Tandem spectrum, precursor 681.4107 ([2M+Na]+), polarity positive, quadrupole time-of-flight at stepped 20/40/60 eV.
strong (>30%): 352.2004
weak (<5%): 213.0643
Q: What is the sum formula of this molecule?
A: C19H27N3O2
Q: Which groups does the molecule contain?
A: amide; urea; benzene ring; pyrrolidine
Q: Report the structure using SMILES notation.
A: NC(=O)c1cccc(CCNC(=O)N2CCC3(CCCCC3)C2)c1
